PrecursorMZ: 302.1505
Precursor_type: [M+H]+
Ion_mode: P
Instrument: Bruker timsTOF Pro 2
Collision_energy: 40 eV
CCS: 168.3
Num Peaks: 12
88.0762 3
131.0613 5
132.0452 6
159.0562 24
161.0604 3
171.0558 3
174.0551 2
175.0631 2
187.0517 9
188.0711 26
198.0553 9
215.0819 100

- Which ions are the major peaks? 215.0819 C12H11N2O2+; 187.0517 C10H7N2O2+; 159.0562 C9H7N2O+
- m/z 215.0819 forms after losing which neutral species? C4H9NO
- Which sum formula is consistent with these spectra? C16H19N3O3
- Functional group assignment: alcohol, tertiary amine, benzene ring, pyrrolidine, pyrazole
- Structure, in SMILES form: OC1CCN(Cc2c[nH]nc2-c2ccc3c(c2)OCCO3)C1
